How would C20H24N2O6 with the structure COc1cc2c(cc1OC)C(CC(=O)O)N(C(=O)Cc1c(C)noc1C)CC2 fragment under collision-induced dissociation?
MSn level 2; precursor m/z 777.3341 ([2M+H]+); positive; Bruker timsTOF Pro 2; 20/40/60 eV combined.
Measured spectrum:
strong (>30%): 371.161 [C20H23N2O5+] 389.171 [C20H25N2O6+]
medium (5-30%): 192.102 [C11H14NO2+] 208.132 [C12H18NO2+] 217.086 [C13H13O3+] 234.113 [C13H16NO3+] 329.150 [C18H21N2O4+] 345.183 [C19H25N2O4+]
CCS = 281.6
